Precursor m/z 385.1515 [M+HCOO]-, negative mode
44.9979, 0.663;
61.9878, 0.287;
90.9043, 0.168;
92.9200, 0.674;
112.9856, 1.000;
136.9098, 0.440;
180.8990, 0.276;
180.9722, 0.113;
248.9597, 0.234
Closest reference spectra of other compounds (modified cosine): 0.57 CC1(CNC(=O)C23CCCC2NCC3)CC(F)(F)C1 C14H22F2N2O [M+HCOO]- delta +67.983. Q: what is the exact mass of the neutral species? 340.1535. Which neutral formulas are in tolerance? C18H20N4O3 (-0.7 ppm), C11H26ClN6O2P (-3.1 ppm), C13H20F4N4O2 (+3.1 ppm), C18H23ClF2N2 (+4.5 ppm); 25 CHNOPSFCl formulas within 5 ppm. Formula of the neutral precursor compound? C18H20N4O3. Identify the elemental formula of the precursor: C19H21N4O5-. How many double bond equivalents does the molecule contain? 11. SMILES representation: COc1cn(CC(=O)NCc2nc3ccccc3n2C)c(C)cc1=O. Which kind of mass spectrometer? Orbitrap ID-X, MSn scans merged into one pseudo-MS2. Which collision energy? merged NCE 15/20/40/60.
